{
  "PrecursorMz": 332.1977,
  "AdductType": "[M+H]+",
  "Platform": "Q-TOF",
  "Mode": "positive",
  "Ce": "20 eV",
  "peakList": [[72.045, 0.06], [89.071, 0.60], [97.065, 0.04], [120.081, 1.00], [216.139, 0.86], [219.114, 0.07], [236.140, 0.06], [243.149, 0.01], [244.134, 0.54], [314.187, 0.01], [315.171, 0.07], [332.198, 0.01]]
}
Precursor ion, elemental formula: C18H26N3O3+. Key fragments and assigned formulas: 315.171 C18H23N2O3+; 244.134 C15H18NO2+; 216.139 C14H18NO+; 120.081 C8H10N+; 89.071 C3H9N2O+. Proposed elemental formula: C18H25N3O3. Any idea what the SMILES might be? NC(=O)CCNC(=O)C(Cc1ccccc1)NC(=O)C1CCCC1.
